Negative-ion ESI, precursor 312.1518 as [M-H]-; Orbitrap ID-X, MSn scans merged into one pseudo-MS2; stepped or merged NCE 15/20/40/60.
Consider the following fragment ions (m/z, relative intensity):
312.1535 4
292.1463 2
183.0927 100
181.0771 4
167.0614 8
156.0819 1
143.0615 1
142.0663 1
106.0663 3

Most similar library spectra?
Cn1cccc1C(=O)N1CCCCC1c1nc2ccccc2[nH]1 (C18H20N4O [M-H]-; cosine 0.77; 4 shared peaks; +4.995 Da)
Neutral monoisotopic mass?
313.1590
Write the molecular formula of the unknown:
C18H20FN3O
In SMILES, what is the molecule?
Cc1cc(NC(=O)NC2CC(C)(F)C2)ccc1-c1ccncc1
